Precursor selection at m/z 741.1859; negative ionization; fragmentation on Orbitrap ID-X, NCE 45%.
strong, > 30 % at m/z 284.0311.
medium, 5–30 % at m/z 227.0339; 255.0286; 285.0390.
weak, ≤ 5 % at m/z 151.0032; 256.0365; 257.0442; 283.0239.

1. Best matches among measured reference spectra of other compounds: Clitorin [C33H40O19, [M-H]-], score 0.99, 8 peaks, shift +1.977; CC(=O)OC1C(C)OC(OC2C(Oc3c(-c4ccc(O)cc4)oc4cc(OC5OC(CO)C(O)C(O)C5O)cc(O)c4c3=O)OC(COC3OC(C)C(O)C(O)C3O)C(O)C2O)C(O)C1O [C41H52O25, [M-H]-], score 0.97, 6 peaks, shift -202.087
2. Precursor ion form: [M-H]-
3. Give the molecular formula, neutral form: C32H38O20
4. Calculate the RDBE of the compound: 14
5. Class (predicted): Flavonoids / Flavonoid glycosides
6. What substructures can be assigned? phenol, alcohol, glycoside, benzene ring
7. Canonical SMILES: O=c1c(OC2OC(CO)C(O)C(OC3OC(CO)C(O)C(O)C3OC3OCC(O)C(O)C3O)C2O)c(-c2ccc(O)cc2)oc2cc(O)cc(O)c12
